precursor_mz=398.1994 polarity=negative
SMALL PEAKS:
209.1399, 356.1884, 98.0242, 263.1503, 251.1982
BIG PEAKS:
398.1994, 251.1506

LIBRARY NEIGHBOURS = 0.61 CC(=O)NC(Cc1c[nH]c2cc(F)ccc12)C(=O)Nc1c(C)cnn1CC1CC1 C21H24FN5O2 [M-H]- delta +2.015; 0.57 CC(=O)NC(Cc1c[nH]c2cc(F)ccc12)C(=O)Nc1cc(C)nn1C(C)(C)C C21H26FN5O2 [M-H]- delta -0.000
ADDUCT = [M-H]-
NEUTRAL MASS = 399.2071
CANDIDATE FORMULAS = C21H26FN5O2 (-0.9 ppm), C12H29N7O8 (-2.7 ppm), C15H31ClFN5O4 (+4.5 ppm); 31 CHNOPSFCl formulas within 5 ppm
FORMULA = C21H26FN5O2
FRAGMENTS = 356.1884 C19H23FN5O-, 251.1506 C12H19N4O2-, 209.1399 C10H17N4O-
GROUPS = amide, benzene ring, indole, pyrazole, aryl fluoride
SMILES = CC(=O)NC(Cc1c[nH]c2cc(F)ccc12)C(=O)Nc1cc(CC(C)(C)C)[nH]n1
NAME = N-[3-(2,2-dimethylpropyl)-1H-pyrazol-5-yl]-2-acetamido-3-(6-fluoro-1H-indol-3-yl)propanamide
INSTRUMENT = Orbitrap ID-X
COLLISION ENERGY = 20% (normalized)
